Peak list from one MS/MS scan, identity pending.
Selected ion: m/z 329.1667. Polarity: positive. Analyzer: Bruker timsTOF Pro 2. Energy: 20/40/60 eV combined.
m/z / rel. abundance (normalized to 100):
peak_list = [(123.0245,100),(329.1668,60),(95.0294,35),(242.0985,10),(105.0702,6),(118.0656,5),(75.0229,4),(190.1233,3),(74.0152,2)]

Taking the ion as [M+H]+, the neutral mass is 329.1667 - 1.0073 = 328.1594 Da.
Neutral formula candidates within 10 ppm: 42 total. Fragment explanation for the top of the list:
C16H22F2N2O3 -1.3 ppm, 100%
C19H21FN2O2 +2.2 ppm, 100%
C14H22ClFN6 +4.8 ppm, 100%
C12H18F2N8O +6.9 ppm, 100%
C16H25FN2O2S -8.1 ppm, 94%
Spectrum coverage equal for C19H21FN2O2 and C16H22F2N2O3. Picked C19H21FN2O2, +2.2 ppm, RDBE 10.
Major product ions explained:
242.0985 C15H13FNO+, loss of morpholine (C4H9NO)
123.0245 C7H4FO+, loss of C12H18N2O
118.0656 C8H8N+, loss of C11H14FNO2
105.0702 C8H9+, loss of C11H13FN2O2
95.0294 C6H4F+, loss of C13H18N2O2
Candidate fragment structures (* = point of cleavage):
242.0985 *Cc1ccccc1CNC(=O)c1ccc(F)cc1
123.0245 *C(=O)c1ccc(F)cc1
118.0656 *Cc1ccccc1CN*
105.0702 *Cc1ccccc1C*
Confirmed: O=C(NCc1ccccc1CN1CCOCC1)c1ccc(F)cc1 (C19H21FN2O2).
